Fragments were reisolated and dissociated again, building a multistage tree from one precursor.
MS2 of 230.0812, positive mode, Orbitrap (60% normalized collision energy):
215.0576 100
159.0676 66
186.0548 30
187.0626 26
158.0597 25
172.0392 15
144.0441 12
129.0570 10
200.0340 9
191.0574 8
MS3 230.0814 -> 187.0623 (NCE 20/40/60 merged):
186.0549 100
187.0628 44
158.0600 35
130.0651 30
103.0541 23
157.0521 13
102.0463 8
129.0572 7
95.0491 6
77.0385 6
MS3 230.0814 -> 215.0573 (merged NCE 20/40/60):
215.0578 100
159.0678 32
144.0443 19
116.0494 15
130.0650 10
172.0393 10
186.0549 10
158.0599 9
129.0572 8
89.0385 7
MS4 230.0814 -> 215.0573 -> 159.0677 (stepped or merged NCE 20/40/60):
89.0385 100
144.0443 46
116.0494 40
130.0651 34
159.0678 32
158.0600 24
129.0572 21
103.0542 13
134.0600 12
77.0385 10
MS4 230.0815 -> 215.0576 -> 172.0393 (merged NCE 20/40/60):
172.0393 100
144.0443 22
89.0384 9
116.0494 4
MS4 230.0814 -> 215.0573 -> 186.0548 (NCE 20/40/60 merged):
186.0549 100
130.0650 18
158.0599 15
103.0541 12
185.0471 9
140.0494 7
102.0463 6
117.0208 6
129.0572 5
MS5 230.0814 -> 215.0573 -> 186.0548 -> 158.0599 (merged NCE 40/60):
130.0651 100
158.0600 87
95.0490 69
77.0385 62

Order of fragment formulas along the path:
C13H12NO3+ -(C2H3O)-> C11H9NO2+
C13H12NO3+ -(CH3)-> C12H9NO3+ -(C2O2)-> C10H9NO+
C13H12NO3+ -(CH3)-> C12H9NO3+ -(C2H3O)-> C10H6NO2+
C13H12NO3+ -(CH3)-> C12H9NO3+ -(CHO)-> C11H8NO2+ -(CO)-> C10H8NO+
{"adduct": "[M+H]+", "formula": "C13H11NO3", "class": "Quinolines and derivatives", "smiles": "COc1ccc2c(OC)c3ccoc3nc2c1", "name": "Evolitrine"}
